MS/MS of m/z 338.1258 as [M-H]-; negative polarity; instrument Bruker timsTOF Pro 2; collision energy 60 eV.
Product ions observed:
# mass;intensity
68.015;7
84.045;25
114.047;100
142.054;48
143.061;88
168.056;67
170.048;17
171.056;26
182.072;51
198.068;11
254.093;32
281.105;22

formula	C17H17N5O3
rdbe	12
name	2-(5-methyl-1,3,4-oxadiazol-2-yl)-4-(3-phenyl-1H-pyrazole-4-carbonyl)morpholine
smiles	Cc1nnc(C2CN(C(=O)c3c[nH]nc3-c3ccccc3)CCO2)o1
